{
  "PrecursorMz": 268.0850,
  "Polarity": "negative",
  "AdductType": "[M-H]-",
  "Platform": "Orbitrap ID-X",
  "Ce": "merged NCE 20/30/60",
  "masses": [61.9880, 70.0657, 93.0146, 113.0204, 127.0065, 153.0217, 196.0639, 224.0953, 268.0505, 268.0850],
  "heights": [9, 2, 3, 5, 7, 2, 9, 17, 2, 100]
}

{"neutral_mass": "269.0931", "precursor_ion": "C12H15ClN3O2-", "fragments": "224.0953 C11H15ClN3-; 196.0639 C9H11ClN3-; 127.0065 C5H4ClN2-", "neutral_losses": "CO2 (carbon dioxide) to 224.0953", "formula": "C12H16ClN3O2", "groups": "carboxylic acid, tertiary amine, pyridine, piperazine, aryl chloride", "smiles": "CC(C(=O)O)N1CCN(c2ccc(Cl)cn2)CC1", "name": "2-[4-(5-chloropyridin-2-yl)piperazin-1-yl]propanoic acid"}
